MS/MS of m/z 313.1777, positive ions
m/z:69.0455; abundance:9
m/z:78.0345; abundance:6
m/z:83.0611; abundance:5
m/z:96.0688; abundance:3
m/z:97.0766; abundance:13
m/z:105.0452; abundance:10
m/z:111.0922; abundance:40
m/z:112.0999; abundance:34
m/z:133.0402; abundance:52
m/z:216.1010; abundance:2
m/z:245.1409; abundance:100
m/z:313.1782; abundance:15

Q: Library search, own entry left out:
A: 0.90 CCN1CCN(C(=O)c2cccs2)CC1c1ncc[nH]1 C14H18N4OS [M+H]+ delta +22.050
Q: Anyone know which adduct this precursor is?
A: [M+H]+
Q: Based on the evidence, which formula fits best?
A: C16H20N6O
Q: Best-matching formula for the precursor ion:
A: C16H21N6O+
Q: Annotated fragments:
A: 245.1409 C13H17N4O+; 133.0402 C7H5N2O+; 112.0999 C6H12N2+; 111.0922 C6H11N2+; 97.0766 C5H9N2+
Q: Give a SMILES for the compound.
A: CCN1CCN(C(=O)c2cc(C#N)cn2C)CC1c1ncc[nH]1
Q: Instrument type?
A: Bruker timsTOF Pro 2
Q: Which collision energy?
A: 20/40/60 eV combined
Q: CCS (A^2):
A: 176.8
